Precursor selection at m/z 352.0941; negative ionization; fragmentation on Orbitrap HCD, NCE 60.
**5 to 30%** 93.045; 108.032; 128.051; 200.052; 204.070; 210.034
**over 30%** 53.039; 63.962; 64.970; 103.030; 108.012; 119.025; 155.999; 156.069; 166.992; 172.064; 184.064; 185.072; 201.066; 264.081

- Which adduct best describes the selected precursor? [M-H]-
- Chemical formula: C13H18F3N3O3S
- Annotate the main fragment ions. 166.992 C6H3N2O2S-; 155.999 C5H4N2O2S-; 103.030 C6H3N2-
- Which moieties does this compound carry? amide; sulfonamide; pyridine; trifluoromethyl
- Structure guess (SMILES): CCC(CC(F)(F)F)C(=O)Nc1ccc(S(=O)(=O)N(C)C)cn1
